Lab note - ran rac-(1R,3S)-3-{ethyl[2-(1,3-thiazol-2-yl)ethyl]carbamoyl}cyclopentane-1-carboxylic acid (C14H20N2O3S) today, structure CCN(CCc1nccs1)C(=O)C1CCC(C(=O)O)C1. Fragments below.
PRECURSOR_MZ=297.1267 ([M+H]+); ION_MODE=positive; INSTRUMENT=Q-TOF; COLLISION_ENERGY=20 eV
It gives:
95.050  5
100.022  26
112.022  50
113.060  8
140.107  7
141.055  21
157.080  59
168.102  63
186.113  34
279.117  100
297.127  58
